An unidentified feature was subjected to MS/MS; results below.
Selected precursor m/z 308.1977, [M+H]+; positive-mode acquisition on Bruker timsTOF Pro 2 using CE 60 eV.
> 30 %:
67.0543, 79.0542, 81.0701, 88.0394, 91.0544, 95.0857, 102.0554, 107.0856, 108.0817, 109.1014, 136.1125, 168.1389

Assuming [M+H]+, what neutral mass results? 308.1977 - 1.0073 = 307.1904 Da.
Q: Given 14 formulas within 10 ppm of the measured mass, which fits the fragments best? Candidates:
C16H25N3O3 +2.7 ppm, 100%
C10H26N7O2P +6.1 ppm, 90%
C9H22FN9O2 +7.7 ppm, 84%
C16H25N3O3 is favoured by the fragmentation data (+2.7 ppm; RDBE 6).
Reading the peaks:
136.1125 C9H14N+, loss of C7H12N2O3
109.1014 C8H13+, loss of C8H13N3O3
102.0554 C4H8NO2+, loss of C12H18N2O
91.0544 C7H7+, loss of C9H19N3O3
81.0701 C6H9+, loss of C10H17N3O3
79.0542 C6H7+, loss of C10H19N3O3
67.0543 C5H7+, loss of C11H19N3O3
Substructure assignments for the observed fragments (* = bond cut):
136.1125 *CN1C(*)CC2CCCCC21
81.0701 *C1CCCCC1*
79.0542 *C1CCCCC1*
Here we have methyl 1-[(3-propyl-1,2,4-oxadiazol-5-yl)methyl]-octahydro-1H-indole-2-carboxylate, C16H25N3O3, whose SMILES is CCCc1noc(CN2C(C(=O)OC)CC3CCCCC32)n1.
